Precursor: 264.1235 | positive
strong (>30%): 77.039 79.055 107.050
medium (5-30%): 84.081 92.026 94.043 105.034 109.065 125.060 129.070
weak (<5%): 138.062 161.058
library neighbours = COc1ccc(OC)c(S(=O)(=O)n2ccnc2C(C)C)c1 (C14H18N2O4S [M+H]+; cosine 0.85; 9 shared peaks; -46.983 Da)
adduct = [M+H-NH3]+
formula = C14H20N2O4
rdbe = 6
smiles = COc1cccc(OCC(=O)NCC(C)(C)C(N)=O)c1
instrument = Bruker timsTOF Pro 2
collision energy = 40 eV
ccs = 169.9
